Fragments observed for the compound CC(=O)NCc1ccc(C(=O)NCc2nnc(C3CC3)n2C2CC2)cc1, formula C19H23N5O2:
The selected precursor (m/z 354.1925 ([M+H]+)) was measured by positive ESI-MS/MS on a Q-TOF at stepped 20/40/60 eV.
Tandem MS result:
strong (>30%): 354.194 [C19H24N5O2+] 176.072 [C10H10NO2+]
medium (5-30%): 162.104 [C9H12N3+] 134.062 [C8H8NO+] 106.066 [C7H8N+] 89.040 [C7H5+]
weak (<5%): 148.077 [C9H10NO+] 116.050 [C8H6N+] 79.056 [C6H7+] 77.040 [C6H5+]
Ion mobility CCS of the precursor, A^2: 197.4
